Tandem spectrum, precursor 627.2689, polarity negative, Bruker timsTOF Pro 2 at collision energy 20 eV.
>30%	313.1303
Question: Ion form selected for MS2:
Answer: [2M-H]-
Question: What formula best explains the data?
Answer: C16H18N4O3
Question: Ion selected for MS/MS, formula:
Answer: C32H35N8O6-
